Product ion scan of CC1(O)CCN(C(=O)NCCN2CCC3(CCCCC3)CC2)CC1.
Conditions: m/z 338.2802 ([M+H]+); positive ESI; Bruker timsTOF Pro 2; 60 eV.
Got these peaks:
| mz | Abundance |
| :-: | :-: |
| 223.1815 | 21 |
| 185.1295 | 31 |
| 180.1755 | 17 |
| 167.1190 | 14 |
| 139.0873 | 2 |
| 99.0562 | 100 |
| 98.0973 | 3 |
| 81.0708 | 2 |
Collision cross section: 191.1
